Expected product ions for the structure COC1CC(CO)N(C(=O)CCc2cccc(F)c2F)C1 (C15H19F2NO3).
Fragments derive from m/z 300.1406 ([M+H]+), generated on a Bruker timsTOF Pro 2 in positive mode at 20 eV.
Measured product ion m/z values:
Big peaks	132.1026 [C6H14NO2+],300.1412 [C15H20F2NO3+]
Mid-size peaks	100.0767 [C5H10NO+],114.0923 [C6H12NO+],141.0517 [C8H7F2+],282.1314 [C15H18F2NO2+]
Small peaks	82.0664 [C5H8N+],268.1154 [C14H16F2NO2+]
Collision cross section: 161.8
